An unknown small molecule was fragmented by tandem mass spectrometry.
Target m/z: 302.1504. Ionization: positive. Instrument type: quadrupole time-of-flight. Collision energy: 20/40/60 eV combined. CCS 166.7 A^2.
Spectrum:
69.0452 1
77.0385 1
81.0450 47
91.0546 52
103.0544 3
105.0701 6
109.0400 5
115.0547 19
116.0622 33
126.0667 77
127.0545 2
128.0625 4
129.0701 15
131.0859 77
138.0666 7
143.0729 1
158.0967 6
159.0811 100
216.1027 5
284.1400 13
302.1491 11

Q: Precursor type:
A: [M+H]+
Q: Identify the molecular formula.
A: C16H19N3O3
Q: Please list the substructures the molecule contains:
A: carboxylic acid, amide, benzene ring, pyrazole
Q: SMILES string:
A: c1ccn(CC(=O)NCC(Cc2cccc(C)c2)C(=O)O)n1
